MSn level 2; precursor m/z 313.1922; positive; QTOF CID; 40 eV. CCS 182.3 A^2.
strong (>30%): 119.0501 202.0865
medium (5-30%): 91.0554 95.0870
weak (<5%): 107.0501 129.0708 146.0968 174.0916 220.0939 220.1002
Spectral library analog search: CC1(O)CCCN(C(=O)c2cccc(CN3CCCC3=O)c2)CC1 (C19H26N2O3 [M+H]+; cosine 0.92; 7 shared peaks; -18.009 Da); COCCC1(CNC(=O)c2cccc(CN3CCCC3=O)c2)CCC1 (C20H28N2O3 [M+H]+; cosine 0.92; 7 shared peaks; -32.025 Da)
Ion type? [M+H-H2O]+
Formulas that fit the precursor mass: C10H28FN6O3P (+3.1 ppm), C19H26N2O3 (+3.5 ppm), C19H29ClF2 (+8.8 ppm); 26 CHNOPSFCl formulas within 10 ppm
Best-fit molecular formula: C19H26N2O3
RDBE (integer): 8
State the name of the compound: N-[(1-hydroxycyclohexyl)methyl]-3-[(2-oxopyrrolidin-1-yl)methyl]benzamide
Annotated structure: c1ccc(C(=O)NCC2(O)CCCCC2)cc1CN1CCCC1=O
